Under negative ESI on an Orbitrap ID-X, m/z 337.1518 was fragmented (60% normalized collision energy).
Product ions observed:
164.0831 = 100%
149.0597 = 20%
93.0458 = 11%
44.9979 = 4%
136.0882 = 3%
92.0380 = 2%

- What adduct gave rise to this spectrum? [M+HCOO]-
- Molecular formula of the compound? C14H20N4O3
- Identify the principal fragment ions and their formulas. 164.0831 C8H10N3O-; 149.0597 C7H7N3O-; 93.0458 C5H5N2-
- Structural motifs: amide; urea; pyridine
- Suggested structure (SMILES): CN(C)C(=O)c1cc(NC(=O)NC2(C)CCOC2)ccn1
- Library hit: N,N-dimethyl-4-{[(3-methyloxolan-3-yl)carbamoyl]amino}pyridine-2-carboxamide
